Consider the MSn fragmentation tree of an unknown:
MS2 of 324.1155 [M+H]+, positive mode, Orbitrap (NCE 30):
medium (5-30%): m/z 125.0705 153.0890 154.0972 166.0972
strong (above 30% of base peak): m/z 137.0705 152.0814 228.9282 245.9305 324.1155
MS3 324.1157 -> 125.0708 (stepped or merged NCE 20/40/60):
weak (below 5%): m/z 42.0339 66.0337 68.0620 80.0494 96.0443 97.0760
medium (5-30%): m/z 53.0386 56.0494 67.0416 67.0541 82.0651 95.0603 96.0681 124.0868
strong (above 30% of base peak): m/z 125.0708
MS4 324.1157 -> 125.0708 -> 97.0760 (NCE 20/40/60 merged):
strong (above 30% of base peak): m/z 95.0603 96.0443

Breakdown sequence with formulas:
C15H16F2N3O3+ -(C9H7F2NO2)-> C6H9N2O+ -(CO)-> C5H9N2+
formula: C15H15F2N3O3
smiles: Cn1[nH]c(=O)c2c1CN(C(=O)COc1cc(F)cc(F)c1)CC2
